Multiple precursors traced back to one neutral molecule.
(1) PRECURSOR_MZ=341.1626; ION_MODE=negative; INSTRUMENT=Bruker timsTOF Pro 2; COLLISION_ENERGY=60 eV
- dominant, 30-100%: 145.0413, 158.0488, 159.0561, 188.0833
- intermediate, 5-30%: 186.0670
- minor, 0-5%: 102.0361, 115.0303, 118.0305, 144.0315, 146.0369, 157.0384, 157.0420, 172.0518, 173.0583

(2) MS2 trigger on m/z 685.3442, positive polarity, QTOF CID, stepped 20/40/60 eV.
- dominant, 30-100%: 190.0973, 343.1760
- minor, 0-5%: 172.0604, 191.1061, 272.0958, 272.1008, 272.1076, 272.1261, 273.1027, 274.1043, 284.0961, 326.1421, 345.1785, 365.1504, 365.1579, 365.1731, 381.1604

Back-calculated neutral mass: 342.1699 from 341.1626 as [M-H]-; 342.1685 from 685.3442 as [2M+H]+.
1. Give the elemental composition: C18H22N4O3
2. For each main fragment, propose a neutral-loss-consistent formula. from the [2M+H]+ precursor, 343.1760 C18H23N4O3+, 190.0973 C10H12N3O+
3. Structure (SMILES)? CC(C)N1CC(C(=O)N(C)Cc2nc3ccccc3c(=O)[nH]2)CC1=O
